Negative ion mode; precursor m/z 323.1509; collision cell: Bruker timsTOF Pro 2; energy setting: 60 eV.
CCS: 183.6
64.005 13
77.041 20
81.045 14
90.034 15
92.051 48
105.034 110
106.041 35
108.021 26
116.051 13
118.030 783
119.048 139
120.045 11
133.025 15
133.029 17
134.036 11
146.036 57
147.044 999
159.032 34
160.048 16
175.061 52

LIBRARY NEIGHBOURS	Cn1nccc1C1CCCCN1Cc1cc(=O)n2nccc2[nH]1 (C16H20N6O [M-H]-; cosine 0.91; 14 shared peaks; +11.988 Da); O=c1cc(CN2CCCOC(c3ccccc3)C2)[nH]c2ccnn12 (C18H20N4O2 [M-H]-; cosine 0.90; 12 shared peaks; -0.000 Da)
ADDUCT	[M-H]-
FORMULA	C18H20N4O2
GROUPS	tertiary amine; benzene ring; morpholine; pyrazole; pyrimidine
NAME	rac-5-{[(2R,5S)-5-methyl-2-phenylmorpholin-4-yl]methyl}-4H,7H-pyrazolo[1,5-a]pyrimidin-7-one
SMILES	c12ccnn1c(=O)cc(CN1CC(c3ccccc3)OCC1C)[nH]2
